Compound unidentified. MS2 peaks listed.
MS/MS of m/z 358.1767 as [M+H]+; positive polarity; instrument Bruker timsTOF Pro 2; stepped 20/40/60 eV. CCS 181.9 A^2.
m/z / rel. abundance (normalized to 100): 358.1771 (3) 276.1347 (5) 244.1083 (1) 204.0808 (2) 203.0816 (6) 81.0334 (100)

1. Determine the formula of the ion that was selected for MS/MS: C19H24N3O4+
2. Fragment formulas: 276.1347 C14H18N3O3+; 203.0816 C11H11N2O2+; 81.0334 C5H5O+
3. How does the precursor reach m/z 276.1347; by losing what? C5H6O
4. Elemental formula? C19H23N3O4
5. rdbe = 10
6. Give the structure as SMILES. CCCc1noc2nc(C)cc(C(=O)N(CCOC)Cc3ccco3)c12
